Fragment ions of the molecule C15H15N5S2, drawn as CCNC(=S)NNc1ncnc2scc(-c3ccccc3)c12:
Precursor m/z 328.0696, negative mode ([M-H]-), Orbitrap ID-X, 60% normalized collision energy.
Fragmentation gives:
             Mass RelativeIntensity
-----------------------------------
          65.0143                24
          71.9786                26
         197.0182                30
         198.0259               336
         224.0291              1000
         241.0559               236
         251.0402                28
